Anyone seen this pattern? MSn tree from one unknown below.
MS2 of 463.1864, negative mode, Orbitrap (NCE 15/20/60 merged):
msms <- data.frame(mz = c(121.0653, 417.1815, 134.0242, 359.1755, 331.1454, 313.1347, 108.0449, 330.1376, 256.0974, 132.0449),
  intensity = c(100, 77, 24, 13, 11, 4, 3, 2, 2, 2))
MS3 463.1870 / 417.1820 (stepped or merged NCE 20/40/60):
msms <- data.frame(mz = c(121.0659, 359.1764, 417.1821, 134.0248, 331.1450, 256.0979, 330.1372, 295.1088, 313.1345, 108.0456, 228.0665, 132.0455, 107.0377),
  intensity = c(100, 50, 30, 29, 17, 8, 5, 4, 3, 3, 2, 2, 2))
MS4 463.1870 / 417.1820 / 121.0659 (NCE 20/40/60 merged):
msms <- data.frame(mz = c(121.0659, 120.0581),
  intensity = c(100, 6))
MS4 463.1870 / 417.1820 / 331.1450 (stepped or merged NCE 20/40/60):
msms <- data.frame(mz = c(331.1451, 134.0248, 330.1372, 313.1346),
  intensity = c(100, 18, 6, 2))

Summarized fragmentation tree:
C26H27N2O6-, minus CH2O2 gives C25H25N2O4-, minus C17H16N2O3 gives C8H9O-
C26H27N2O6-, minus CH2O2 gives C25H25N2O4-, minus C4H6O2 gives C21H19N2O2-
adduct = [M+HCOO]-
formula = C25H26N2O4
smiles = CCOc1ccccc1NC(=O)c1cccc(NC(=O)COc2c(C)cccc2C)c1
